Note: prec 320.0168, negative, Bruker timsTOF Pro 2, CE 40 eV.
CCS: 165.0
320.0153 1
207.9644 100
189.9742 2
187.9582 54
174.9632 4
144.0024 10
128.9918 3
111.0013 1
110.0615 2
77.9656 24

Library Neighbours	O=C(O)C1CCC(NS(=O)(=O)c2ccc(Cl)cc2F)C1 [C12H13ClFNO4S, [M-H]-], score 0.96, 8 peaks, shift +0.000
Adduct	[M-H]-
Candidate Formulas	C12H13ClFNO4S (+0.9 ppm), C12H7N3O8 (+2.4 ppm), C10H9F2N3O5S (+3.0 ppm), C16H4F5NO (+8.6 ppm), C13H11F4NS2 (-8.8 ppm); 84 CHNOPSFCl formulas within 10 ppm
Formula	C12H13ClFNO4S
Fragments	207.9644 C6H4ClFNO2S-, 187.9582 C6H3ClNO2S-, 128.9918 C6H3ClF-, 77.9656 NO2S-
Smiles	O=C(O)C1CCC(NS(=O)(=O)c2cccc(Cl)c2F)C1
